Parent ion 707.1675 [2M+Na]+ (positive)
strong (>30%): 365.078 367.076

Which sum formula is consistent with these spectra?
C17H15ClN4O2
Precursor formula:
C34H30Cl2N8NaO4+
Assign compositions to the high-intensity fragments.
365.078 C17H15ClN4NaO2+
Instrument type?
Bruker timsTOF Pro 2
Collision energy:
20 eV
Collision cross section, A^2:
261.2
